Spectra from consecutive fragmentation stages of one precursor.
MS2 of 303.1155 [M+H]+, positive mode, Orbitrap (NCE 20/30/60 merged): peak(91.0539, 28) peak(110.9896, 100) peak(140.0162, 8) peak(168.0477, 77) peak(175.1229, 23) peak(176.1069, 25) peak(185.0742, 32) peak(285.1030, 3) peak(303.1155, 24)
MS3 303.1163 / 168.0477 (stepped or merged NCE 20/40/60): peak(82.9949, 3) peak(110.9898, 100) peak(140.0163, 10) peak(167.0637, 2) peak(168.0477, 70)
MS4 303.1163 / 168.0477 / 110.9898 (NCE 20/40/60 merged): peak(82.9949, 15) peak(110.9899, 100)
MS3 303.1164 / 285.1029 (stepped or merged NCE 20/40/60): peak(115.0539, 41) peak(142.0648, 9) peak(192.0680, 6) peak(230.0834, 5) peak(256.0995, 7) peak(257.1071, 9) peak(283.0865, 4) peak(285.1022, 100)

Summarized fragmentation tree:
C16H19N2O2S+, minus C8H9NO gives C8H10NOS+, minus C3H7N gives C5H3OS+
Which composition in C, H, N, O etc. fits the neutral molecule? C16H18N2O2S. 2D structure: O=C(Cc1ccccc1)NCCCNC(=O)c1cccs1.
